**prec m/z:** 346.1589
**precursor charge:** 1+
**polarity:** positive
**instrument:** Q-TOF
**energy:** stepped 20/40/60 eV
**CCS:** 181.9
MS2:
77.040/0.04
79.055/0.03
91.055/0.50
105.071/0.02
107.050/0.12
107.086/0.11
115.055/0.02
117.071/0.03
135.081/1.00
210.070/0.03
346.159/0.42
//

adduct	[M+H]+
formula	C18H23N3O2S
precursor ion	C18H24N3O2S+
smiles	CCOc1ccccc1CN1CCN(C(=O)c2cscn2)C(C)C1
